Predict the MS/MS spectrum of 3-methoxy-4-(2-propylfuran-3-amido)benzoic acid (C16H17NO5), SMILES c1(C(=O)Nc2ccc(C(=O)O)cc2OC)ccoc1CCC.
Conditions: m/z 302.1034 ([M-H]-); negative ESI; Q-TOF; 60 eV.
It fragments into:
- big peaks (above 30% of base peak): 107.038 [C6H5NO-] 134.025 [C7H4NO2-] 151.028 [C7H5NO3-]
- mid-size peaks (5-30%): 89.027 109.066 [C7H9O-] 118.030 [C7H4NO-] 133.018 [C7H3NO2-] 152.072 [C8H10NO2-]
